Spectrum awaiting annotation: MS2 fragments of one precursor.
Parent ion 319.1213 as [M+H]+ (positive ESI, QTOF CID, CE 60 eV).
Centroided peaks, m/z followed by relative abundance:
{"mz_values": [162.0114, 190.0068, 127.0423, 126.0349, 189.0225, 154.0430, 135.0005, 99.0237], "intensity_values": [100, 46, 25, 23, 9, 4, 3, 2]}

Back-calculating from [M+H]+, 319.1213 - 1.0073 yields a neutral mass of 318.1140 Da.
Formula: C17H19ClN2O2, +1.6 ppm, RDBE 9 (one of 59 candidates at 10 ppm).
Main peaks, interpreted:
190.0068 C10H5ClNO+, loss of C7H15NO
189.0225 C10H6ClN2+, loss of C7H14O2
162.0114 C9H5ClN+, loss of C8H15NO2
127.0423 C9H5N+, loss of C8H15ClNO2
126.0349 C9H4N+, loss of C8H16ClNO2
Suggested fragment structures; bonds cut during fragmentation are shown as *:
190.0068 *C(=O)c1ccc(Cl)c2cccnc12
162.0114 *c1ccc(Cl)c2cccnc12
127.0423 *c1ccc(*)c2ncccc12
126.0349 *c1ccc(*)c2ncccc12
The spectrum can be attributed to 5-chloro-N-{[1-(hydroxymethyl)cyclopentyl]methyl}quinoline-8-carboxamide, C17H19ClN2O2, O=C(NCC1(CO)CCCC1)c1ccc(Cl)c2cccnc12.
